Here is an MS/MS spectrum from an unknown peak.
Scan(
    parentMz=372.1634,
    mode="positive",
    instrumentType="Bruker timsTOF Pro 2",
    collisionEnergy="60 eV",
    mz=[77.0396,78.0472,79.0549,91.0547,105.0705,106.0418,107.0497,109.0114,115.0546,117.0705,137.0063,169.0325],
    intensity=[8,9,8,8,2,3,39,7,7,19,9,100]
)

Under [M+H]+, neutral M equals 372.1634 - 1.0073 = 371.1561 Da.
Elemental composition C21H25NO3S (+1.6 ppm, RDBE 10), picked from 72 formulas within 10 ppm.
Product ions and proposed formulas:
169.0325 C8H9O2S+, loss of C13H17NO
137.0063 C7H5OS+, loss of C14H21NO2
117.0705 C9H9+, loss of C12H17NO3S
115.0546 C9H7+, loss of C12H19NO3S
107.0497 C7H7O+, loss of C14H19NO2S
91.0547 C7H7+, loss of C14H19NO3S; benzyl/tropylium
79.0549 C6H7+, loss of C15H19NO3S
78.0472 C6H6+, loss of C15H20NO3S
77.0396 C6H5+, loss of C15H21NO3S; phenyl
Each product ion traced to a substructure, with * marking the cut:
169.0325 *Cc1ccccc1S(C)(=O)=O
117.0705 *C(C)C(*)c1ccccc1
115.0546 *C(C)C(*)c1ccccc1
79.0549 *c1ccccc1
Record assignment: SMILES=CC1CC(c2ccccc2)C(C)N1C(=O)Cc1ccccc1S(C)(=O)=O; formula=C21H25NO3S
